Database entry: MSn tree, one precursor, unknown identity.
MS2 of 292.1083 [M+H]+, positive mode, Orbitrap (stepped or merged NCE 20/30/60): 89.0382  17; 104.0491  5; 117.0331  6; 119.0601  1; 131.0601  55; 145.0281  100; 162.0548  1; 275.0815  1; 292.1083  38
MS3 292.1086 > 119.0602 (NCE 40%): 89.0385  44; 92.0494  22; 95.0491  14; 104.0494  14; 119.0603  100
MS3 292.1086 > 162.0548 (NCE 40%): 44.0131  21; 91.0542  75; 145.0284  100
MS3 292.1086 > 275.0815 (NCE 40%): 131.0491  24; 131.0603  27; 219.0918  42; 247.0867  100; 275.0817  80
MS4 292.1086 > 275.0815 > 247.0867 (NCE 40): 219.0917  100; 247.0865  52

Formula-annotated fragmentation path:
C17H14N3O2+ -(C10H7NO2)-> C7H7N2+
C17H14N3O2+ -(C8H6N2)-> C9H8NO2+
C17H14N3O2+ -(H3N)-> C17H11N2O2+ -(CO)-> C16H11N2O+
- Give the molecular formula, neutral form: C17H13N3O2
- Translate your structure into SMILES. O=C(NCc1nc2ccccc2[nH]1)c1coc2ccccc12
